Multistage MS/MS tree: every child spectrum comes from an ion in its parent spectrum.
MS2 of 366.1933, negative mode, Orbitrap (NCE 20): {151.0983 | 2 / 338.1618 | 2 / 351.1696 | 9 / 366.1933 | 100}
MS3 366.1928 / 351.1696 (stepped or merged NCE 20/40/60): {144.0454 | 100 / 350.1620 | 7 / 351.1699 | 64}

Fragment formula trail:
C20H24N5O2-, minus CH3 gives C19H21N5O2-
Adduct: [M-H]-
Formula: C20H25N5O2
Smiles: CCn1cnnc1C1CCN(C(=O)Cc2c[nH]c3ccc(OC)cc23)CC1
